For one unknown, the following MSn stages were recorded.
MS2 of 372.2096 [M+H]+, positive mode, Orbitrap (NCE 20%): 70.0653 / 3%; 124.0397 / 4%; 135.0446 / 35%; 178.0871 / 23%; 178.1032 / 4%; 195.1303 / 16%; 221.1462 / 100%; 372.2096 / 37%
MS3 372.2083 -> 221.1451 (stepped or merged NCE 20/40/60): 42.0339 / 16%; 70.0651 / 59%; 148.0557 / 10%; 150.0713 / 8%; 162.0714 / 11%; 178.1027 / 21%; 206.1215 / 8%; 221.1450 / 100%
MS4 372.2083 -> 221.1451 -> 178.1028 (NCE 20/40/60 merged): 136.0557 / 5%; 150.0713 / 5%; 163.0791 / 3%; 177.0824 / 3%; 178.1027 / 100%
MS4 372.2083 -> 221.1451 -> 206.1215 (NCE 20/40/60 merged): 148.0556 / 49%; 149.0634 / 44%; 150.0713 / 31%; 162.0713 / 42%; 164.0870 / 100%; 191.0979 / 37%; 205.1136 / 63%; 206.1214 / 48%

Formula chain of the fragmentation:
C21H27FN3O2+ -(C8H9NO2)-> C13H18FN2+ -(C2H5N)-> C11H13FN+
C21H27FN3O2+ -(C8H9NO2)-> C13H18FN2+ -(CH3)-> C12H15FN2+
Question: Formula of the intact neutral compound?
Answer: C21H26FN3O2
Question: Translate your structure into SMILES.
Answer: COc1ccccc1C(=O)NC(C)c1cc(F)ccc1N1CCN(C)CC1
Question: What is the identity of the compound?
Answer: N-{1-[5-fluoro-2-(4-methylpiperazin-1-yl)phenyl]ethyl}-2-methoxybenzamide
